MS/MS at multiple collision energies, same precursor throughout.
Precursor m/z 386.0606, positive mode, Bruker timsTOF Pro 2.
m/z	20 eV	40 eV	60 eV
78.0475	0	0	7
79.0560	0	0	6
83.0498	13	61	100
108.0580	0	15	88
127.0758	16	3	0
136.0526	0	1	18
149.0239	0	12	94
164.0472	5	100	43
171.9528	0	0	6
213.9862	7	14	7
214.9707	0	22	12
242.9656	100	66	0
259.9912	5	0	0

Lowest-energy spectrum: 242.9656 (C9H8BrO3+) on top. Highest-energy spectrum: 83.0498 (C5H7O+) on top.
adduct	[M+H]+
fragments	242.9656 C9H8BrO3+, 214.9707 C8H8BrO2+, 213.9862 C8H9BrNO+, 164.0472 C9H8O3+, 136.0526 C8H8O2+, 127.0758 C7H11O2+, 108.0580 C7H8O+, 83.0498 C5H7O+
formula	C16H20BrNO5
smiles	C(=O)(CC1CCOCC1)NC(C(=O)O)c1ccc(OC)c(Br)c1
name	2-(3-bromo-4-methoxyphenyl)-2-[2-(oxan-4-yl)acetamido]acetic acid
